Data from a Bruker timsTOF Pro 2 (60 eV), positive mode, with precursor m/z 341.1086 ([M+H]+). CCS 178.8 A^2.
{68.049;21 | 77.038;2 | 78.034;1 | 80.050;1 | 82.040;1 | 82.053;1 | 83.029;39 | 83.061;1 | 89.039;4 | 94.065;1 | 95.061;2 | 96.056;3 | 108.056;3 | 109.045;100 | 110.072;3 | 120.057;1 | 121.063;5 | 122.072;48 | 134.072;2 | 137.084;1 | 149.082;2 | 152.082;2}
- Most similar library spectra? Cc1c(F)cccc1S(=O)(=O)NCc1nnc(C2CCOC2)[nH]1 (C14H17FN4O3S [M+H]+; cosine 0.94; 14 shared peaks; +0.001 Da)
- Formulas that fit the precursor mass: C14H17FN4O3S (+2.3 ppm), C11H21N2O8P (-6.6 ppm), C12H22ClF4O2P (+9.2 ppm); 90 CHNOPSFCl formulas within 10 ppm
- what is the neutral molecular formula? C14H17FN4O3S
- Precursor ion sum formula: C14H18FN4O3S+
- Annotation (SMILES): Cc1ccc(F)cc1S(=O)(=O)NCc1nnc(C2CCOC2)[nH]1
